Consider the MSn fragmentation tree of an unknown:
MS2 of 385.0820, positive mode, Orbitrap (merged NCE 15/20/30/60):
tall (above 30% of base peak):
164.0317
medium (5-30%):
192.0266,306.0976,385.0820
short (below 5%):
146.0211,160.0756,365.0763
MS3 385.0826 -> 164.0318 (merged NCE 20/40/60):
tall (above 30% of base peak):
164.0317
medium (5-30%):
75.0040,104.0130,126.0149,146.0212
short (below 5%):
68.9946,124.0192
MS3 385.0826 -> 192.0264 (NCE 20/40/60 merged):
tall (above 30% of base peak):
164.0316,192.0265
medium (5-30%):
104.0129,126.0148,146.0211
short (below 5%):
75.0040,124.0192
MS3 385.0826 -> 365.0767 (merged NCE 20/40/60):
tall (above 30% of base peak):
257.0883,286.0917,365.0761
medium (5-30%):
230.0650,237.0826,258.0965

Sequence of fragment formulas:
C17H16F3N2O3S+ -(FH)-> C17H15F2N2O3S+
{"adduct": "[M+H]+", "formula": "C17H15F3N2O3S", "smiles": "CS(=O)(=O)c1ccc2c(c1)N(C(=O)c1ccc(C(F)(F)F)cn1)CCC2"}
